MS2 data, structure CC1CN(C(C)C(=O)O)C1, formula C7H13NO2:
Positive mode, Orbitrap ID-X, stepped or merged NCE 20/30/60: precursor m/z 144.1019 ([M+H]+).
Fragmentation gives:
<x>44.0493 55.0540 56.0492 69.0695 74.0597 81.0695 98.0960 102.0546 144.1015</x>
<height>74 126 755 22 117 22 999 117 686</height>
